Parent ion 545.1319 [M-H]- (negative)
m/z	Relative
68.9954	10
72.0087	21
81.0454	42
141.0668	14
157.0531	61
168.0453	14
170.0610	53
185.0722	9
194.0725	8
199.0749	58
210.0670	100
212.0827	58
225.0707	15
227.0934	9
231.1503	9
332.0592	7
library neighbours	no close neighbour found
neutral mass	546.1394
formula	C25H22ClF3N6O3
fragments	227.0934 C12H11N4O-, 212.0827 C12H10N3O-, 210.0670 C12H8N3O-, 194.0725 C12H8N3-, 81.0454 C4H5N2-, 72.0087 C2H2NO2-, 68.9954 CF3-
smiles	c1c(Cl)ccc(C(Oc2cc(-c3ccc(CC(N)C(=O)O)cc3)nc(N)n2)C(F)(F)F)c1-n1ccc(C)n1
name	Telotristat
instrument	Orbitrap ID-X
collision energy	60% (normalized)
